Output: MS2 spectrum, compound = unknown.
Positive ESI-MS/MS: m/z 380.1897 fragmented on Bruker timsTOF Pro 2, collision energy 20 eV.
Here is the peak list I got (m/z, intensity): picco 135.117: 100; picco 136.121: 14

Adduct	[M+H]+
Neutral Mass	379.1817
Precursor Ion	C20H30NO4S+
Fragments	135.117 C10H15+
Formula	C20H29NO4S
Rdbe	7
Groups	methoxy; sulfonamide; benzene ring
Name	N-[2-(adamantan-1-yloxy)ethyl]-2-methoxy-5-methylbenzene-1-sulfonamide
Smiles	c1cc(C)cc(S(=O)(=O)NCCOC23CC4CC(CC(C4)C2)C3)c1OC
